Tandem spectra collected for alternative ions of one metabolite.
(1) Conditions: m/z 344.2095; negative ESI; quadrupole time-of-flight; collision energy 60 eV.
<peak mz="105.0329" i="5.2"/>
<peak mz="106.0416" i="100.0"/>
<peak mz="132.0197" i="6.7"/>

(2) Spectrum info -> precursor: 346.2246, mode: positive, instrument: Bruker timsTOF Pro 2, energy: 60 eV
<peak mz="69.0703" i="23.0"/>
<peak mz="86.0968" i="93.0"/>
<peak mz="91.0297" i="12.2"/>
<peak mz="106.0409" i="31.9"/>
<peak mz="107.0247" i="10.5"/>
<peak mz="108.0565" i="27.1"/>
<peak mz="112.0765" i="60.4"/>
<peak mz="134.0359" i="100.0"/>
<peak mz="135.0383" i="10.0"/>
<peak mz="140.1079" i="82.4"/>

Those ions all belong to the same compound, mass 345.2168 from 344.2095 as [M-H]-; 345.2173 from 346.2246 as [M+H]+.
{"formula": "C18H27N5O2", "fragments": "from the [M+H]+ precursor, 140.1079 C8H14NO+, 134.0359 C6H4N3O+, 112.0765 C6H10NO+, 106.0409 C5H4N3+, 86.0968 C5H12N+", "smiles": "CC(C)(C)n1cc(C#N)cc1NC(=O)NCCC(=O)N1CCCCC1"}
